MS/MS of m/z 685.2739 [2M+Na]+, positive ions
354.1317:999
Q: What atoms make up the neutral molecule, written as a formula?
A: C18H21NO5
Q: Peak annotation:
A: 354.1317 C18H21NNaO5+
Q: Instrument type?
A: Bruker timsTOF Pro 2
Q: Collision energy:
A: 20 eV
Q: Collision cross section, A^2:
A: 265.9
